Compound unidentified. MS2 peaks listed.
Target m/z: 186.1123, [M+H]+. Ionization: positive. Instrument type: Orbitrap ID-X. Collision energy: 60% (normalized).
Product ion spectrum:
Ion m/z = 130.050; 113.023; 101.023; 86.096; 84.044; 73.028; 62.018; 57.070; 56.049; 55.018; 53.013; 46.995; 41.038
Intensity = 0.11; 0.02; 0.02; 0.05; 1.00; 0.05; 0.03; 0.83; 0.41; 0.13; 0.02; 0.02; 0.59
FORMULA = C9H15NO3
SMILES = OC(=O)C1CC(=O)N(CC(C)C)C1
